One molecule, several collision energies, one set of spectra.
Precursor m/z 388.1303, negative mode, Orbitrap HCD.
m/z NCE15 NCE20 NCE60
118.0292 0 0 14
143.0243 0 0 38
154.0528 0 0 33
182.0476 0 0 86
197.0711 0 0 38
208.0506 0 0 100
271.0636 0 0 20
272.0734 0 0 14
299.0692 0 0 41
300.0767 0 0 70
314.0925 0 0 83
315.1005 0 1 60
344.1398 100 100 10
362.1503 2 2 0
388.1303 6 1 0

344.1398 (C21H18N3O2-) rules the low-energy spectrum, and 208.0506 (C12H6N3O-) rules the high-energy one.
- What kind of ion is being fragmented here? [M-H]-
- Annotate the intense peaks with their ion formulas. 344.1398 C21H18N3O2-; 314.0925 C19H12N3O2-; 300.0767 C18H10N3O2-; 208.0506 C12H6N3O-
- Composition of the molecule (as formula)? C22H19N3O4
- Structure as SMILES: CCOc1ccc(-c2[nH]nc3nc(-c4cccc(OC)c4)cc(C(=O)O)c23)cc1
- Proposed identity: 3-(4-ethoxyphenyl)-6-(3-methoxyphenyl)-1H-pyrazolo[3,4-b]pyridine-4-carboxylic acid
